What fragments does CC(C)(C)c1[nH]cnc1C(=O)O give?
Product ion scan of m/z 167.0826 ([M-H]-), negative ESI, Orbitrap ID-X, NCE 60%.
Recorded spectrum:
- TALL (>30%): 107.0610	123.0922
- MEDIUM (5-30%): 67.0297
- SHORT (<5%): 80.0501	96.0812
